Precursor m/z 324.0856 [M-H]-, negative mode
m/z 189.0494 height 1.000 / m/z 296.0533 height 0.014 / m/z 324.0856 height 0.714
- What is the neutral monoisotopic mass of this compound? 325.0919
- Formula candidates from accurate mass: C8H17Cl2N9O (-1.3 ppm), C9H20ClF3N3O2P (-1.5 ppm), C14H19N3O2S2 (+3.1 ppm), C12H16N5O4P (-3.4 ppm), C10H15F3N5O2P (+4.1 ppm); 33 CHNOPSFCl formulas within 5 ppm
- Suggest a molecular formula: C14H19N3O2S2
- Peak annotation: 189.0494 C10H9N2S-
- How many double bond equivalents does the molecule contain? 7
- Which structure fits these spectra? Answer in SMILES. CCS(=O)(=O)NCCn1nc(-c2ccsc2)cc1C1CC1
- Which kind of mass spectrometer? Orbitrap ID-X
- Energy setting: 20% (normalized)
